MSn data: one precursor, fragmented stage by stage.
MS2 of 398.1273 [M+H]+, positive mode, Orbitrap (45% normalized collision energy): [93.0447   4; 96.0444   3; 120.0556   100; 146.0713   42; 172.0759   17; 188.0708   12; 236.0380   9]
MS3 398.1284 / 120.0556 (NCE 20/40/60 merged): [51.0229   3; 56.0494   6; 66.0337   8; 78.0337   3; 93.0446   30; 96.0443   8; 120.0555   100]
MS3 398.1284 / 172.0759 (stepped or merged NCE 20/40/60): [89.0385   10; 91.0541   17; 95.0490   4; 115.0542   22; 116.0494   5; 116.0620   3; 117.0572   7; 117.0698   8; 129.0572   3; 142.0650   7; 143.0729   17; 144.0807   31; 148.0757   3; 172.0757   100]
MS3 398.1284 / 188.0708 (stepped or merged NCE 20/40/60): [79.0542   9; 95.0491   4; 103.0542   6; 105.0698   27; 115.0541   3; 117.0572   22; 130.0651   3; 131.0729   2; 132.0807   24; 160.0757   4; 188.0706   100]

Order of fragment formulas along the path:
C19H20N5O3S+, minus C13H14N2O3S gives C6H6N3+
C19H20N5O3S+, minus C8H10N4O2S gives C11H10NO+
{"formula": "C19H19N5O3S", "smiles": "CC(NS(=O)(=O)c1cc2c3c(c1)CC(=O)N3CCC2)c1nnc2ccccn12"}
